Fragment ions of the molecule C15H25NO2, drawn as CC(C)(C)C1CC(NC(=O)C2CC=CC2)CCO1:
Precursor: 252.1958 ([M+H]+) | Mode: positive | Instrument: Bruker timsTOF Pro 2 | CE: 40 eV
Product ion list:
<peaks>
	mass_to_charge 67.055 | I 288
	mass_to_charge 69.070 | I 161
	mass_to_charge 74.060 | I 405
	mass_to_charge 79.055 | I 173
	mass_to_charge 81.070 | I 1000
	mass_to_charge 95.086 | I 239
	mass_to_charge 112.076 | I 145
	mass_to_charge 123.118 | I 219
</peaks>
Ion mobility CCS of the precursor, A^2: 159.1
